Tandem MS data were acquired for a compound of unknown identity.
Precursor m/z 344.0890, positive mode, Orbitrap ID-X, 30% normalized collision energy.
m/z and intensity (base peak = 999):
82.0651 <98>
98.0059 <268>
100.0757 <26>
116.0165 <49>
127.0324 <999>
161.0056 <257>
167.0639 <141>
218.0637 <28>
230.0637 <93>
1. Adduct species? [M+H]+
2. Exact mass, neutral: 343.0813
3. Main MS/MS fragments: 161.0056 C9H5OS+; 127.0324 C5H7N2S+; 98.0059 C4H4NS+
4. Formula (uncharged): C17H17N3OS2
5. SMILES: O=C(NCC1CCN1Cc1nccs1)c1csc2ccccc12
